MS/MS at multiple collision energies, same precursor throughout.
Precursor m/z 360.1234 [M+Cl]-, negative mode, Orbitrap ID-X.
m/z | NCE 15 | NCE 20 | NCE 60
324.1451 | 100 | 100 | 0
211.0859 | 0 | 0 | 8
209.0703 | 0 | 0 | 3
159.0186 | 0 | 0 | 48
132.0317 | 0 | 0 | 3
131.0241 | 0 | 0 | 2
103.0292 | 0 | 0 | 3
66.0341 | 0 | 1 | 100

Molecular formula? C17H19N5O2. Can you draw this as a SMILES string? CC(C)n1nnc2ccc(NC(=O)CCn3cccc3)cc2c1=O.
